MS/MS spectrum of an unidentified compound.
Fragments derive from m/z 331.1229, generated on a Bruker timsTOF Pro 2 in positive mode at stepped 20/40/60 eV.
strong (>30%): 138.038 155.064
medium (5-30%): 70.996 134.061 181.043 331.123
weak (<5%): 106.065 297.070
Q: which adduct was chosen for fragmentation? [M+H]+. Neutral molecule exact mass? 330.1150. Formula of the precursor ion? C16H19N4O2S+. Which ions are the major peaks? 181.043 C8H9N2OS+, 155.064 C7H11N2S+, 138.038 C7H8NS+, 134.061 C8H8NO+. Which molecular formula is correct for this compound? C16H18N4O2S. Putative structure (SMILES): NC(=O)c1cccc(CNC(=O)NCc2csc(C3CC3)n2)c1. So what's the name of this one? 3-[({[(2-cyclopropyl-1,3-thiazol-4-yl)methyl]carbamoyl}amino)methyl]benzamide.
